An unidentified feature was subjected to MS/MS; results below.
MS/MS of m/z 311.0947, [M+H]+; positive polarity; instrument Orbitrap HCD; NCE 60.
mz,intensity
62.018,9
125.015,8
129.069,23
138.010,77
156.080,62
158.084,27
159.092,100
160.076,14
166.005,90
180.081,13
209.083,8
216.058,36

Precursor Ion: C18H16ClN2O+
Fragments: 216.058 C13H11ClN+; 180.081 C13H10N+; 166.005 C8H5ClNO+; 156.080 C11H10N+; 138.010 C7H5ClN+; 125.015 C7H6Cl+
Formula: C18H15ClN2O
Groups: amide; benzene ring; aryl chloride
Smiles: O=C(Nc1ccccc1Cl)C(c1ccccc1)n1cccc1
